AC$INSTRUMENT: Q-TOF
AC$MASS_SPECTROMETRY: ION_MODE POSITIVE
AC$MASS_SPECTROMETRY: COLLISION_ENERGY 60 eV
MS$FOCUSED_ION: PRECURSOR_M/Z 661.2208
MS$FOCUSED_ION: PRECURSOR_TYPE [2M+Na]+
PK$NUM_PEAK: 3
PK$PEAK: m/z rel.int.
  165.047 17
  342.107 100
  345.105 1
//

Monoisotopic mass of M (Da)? 319.1155. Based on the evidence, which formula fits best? C16H18FN3OS.
